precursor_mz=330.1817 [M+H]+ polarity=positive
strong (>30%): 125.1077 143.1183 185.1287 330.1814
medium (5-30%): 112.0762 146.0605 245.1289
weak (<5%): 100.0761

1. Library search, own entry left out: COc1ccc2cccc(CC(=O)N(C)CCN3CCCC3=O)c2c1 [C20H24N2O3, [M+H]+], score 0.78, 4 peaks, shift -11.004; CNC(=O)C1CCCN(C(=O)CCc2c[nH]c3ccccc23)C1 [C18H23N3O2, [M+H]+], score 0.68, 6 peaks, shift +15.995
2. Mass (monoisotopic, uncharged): 329.1739
3. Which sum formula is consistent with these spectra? C18H23N3O3
4. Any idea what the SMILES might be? CN(CCN1CCCC1=O)C(=O)CC1CC(=O)Nc2ccccc21
5. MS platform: Bruker timsTOF Pro 2
6. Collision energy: 20 eV
7. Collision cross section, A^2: 171.8
